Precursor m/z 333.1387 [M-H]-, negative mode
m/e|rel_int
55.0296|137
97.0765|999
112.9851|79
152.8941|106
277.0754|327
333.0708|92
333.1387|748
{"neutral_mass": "334.1463", "formula": "C16H22N4O2S", "smiles": "CCCCn1c(CNC(=O)c2ccc(OC)cc2)nnc1SC", "instrument": "Orbitrap ID-X", "collision_energy": "NCE 20/30/60 merged"}
